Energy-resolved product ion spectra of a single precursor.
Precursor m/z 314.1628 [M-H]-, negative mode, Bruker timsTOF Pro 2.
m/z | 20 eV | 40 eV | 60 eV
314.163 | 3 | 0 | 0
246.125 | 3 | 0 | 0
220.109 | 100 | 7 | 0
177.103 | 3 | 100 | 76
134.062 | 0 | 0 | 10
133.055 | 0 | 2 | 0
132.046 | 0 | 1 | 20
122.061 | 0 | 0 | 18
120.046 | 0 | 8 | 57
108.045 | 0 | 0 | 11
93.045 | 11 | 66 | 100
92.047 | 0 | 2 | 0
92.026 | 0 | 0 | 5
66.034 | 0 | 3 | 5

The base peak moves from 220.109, C11H14N3O2-, at the lowest energy to 93.045, C5H5N2-, at the highest.
1. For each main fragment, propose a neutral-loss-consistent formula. 220.109 C11H14N3O2-, 177.103 C10H13N2O-, 134.062 C8H8NO-, 132.046 C8H6NO-, 122.061 C7H8NO-, 120.046 C7H6NO-, 108.045 C6H6NO-, 93.045 C5H5N2-
2. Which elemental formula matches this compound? C16H21N5O2
3. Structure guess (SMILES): CC(NC(=O)N1CCN(c2cccc(O)c2)CC1)c1cn[nH]c1
